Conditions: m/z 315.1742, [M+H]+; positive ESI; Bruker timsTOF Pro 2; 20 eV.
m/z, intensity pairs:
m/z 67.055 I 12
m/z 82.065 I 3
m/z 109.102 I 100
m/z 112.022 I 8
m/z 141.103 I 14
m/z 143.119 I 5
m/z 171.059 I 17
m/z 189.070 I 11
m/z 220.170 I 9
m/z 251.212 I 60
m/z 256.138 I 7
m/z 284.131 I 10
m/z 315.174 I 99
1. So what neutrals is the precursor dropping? CH5N (methylamine) to 284.131
2. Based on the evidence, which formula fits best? C15H26N2O3S
3. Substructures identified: amide; sulfonamide; piperidine
4. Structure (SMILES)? CNC(=O)C1CCN(S(=O)(=O)CC23CCC(CC2)C3)CC1
